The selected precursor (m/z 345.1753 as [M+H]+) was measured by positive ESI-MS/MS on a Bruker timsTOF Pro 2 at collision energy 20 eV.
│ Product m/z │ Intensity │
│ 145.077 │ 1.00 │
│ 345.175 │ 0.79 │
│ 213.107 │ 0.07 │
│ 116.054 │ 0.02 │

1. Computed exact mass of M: 344.1671
2. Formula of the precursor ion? C18H25N4OS+
3. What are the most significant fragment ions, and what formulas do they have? 213.107 C10H17N2OS+, 145.077 C9H9N2+
4. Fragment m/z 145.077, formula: C9H9N2+
5. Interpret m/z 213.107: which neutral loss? C8H8N2
6. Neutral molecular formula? C18H24N4OS
7. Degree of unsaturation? 9
8. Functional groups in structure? amide, tertiary amine, thioether, pyridine, pyrrolidine, imidazole
9. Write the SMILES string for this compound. Cc1ccc2ncc(CN3CCCC3C(=O)N3CCSCC3)n2c1
10. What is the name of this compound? 4-[1-({6-methylimidazo[1,2-a]pyridin-3-yl}methyl)pyrrolidine-2-carbonyl]thiomorpholine
